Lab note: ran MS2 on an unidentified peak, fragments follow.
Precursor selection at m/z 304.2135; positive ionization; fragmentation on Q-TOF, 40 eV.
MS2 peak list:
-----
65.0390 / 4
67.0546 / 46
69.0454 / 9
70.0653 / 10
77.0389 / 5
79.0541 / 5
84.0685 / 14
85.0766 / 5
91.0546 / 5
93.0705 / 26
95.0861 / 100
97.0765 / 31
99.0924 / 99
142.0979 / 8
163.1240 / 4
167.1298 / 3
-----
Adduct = [M+H]+
Formula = C16H25N5O
Groups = tertiary amine, urea, piperazine, imidazole
Name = N-(dicyclopropylmethyl)-3-(1H-imidazol-2-yl)-4-methylpiperazine-1-carboxamide
Smiles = CN1CCN(C(=O)NC(C2CC2)C2CC2)CC1c1ncc[nH]1
